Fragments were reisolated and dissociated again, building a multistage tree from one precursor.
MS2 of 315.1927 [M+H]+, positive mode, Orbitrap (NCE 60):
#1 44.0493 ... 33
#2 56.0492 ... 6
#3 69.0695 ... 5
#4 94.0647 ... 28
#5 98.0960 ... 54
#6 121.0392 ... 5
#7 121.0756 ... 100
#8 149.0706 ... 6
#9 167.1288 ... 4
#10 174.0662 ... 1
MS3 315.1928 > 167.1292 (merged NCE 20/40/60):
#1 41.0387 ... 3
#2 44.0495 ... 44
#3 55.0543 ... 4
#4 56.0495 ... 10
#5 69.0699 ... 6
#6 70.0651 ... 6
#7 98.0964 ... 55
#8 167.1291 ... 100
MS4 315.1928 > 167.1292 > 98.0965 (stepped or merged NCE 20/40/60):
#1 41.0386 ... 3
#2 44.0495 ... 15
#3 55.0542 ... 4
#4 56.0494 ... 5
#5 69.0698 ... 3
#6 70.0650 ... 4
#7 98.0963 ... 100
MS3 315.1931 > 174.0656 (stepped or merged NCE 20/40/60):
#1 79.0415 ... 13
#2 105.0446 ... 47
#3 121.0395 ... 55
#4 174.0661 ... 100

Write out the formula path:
C16H23N6O+ -(C8H8N2O)-> C8H15N4+ -(C2H3N3)-> C6H12N+
C16H23N6O+ -(C7H15N3)-> C9H8N3O+
{"formula": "C16H22N6O", "smiles": "O=C(C1CCc2cn[nH]c2C1)N1CCCC(Cn2ccnn2)C1"}
